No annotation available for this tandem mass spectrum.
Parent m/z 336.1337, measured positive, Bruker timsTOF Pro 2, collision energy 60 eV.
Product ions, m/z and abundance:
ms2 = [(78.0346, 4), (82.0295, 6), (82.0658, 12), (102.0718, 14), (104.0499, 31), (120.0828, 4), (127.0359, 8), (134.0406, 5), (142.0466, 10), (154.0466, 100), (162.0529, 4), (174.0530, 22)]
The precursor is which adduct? [M+H]+. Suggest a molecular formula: C14H17F4N3O2. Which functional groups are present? alcohol; urea; pyridine; pyrrolidine; trifluoromethyl. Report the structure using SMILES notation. C1(CO)CC(F)CN1C(=O)NCCc1cccc(C(F)(F)F)n1. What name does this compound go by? 4-fluoro-2-(hydroxymethyl)-N-{2-[6-(trifluoromethyl)pyridin-2-yl]ethyl}pyrrolidine-1-carboxamide.
